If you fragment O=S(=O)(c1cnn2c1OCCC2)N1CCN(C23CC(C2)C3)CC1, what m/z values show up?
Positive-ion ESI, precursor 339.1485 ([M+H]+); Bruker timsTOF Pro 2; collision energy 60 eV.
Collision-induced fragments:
67.0543 11 / 69.0450 12 / 82.0649 8 / 83.0604 26 / 84.0444 15 / 85.0760 34 / 94.0654 11 / 95.0242 12 / 96.0807 8 / 97.0398 77 / 108.0813 13 / 110.0965 17 / 112.0394 14 / 121.0401 24 / 123.0554 21 / 125.0715 96 / 139.0505 48 / 151.1238 10 / 158.9865 100 / 187.0179 52
Ion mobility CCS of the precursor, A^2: 178.2
